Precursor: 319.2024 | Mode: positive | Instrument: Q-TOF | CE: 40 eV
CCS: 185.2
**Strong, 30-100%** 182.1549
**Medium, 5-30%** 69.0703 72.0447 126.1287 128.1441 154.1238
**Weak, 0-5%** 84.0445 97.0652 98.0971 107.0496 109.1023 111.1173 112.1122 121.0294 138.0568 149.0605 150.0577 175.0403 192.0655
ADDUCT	[M+H]+
NEUTRAL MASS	318.1943
FORMULA	C18H26N2O3
GROUPS	amide, benzene ring
SMILES	CC1CCCC(C)N(C(=O)CCOc2ccc(C(N)=O)cc2)C1
